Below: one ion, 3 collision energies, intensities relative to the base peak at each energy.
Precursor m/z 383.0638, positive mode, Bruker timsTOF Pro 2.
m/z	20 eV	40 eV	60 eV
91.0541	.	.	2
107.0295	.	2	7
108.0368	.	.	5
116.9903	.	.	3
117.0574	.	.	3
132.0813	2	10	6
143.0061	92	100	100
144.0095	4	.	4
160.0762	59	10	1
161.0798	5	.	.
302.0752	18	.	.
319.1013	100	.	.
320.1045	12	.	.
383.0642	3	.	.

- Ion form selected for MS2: [M+H]+
- What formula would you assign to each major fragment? 160.0762 C10H10NO+; 143.0061 C7H5ClF+
- MolecularFormula: C17H16ClFN2O3S
- SMILES: O=C1Cc2ccccc2N1CCNS(=O)(=O)Cc1cc(Cl)ccc1F
- Name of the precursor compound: 1-(5-chloro-2-fluorophenyl)-N-[2-(2-oxo-2,3-dihydro-1H-indol-1-yl)ethyl]methanesulfonamide
